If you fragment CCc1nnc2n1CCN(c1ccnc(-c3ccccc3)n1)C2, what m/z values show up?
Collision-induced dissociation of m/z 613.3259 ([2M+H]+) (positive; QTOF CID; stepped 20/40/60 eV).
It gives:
# large [30-100%]
307.167 [C17H19N6+]
# medium [5-30%]
198.103 [C12H12N3+], 281.052
# small [0-5%]
110.072 [C5H8N3+], 221.084
Ion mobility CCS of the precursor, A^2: 232.3
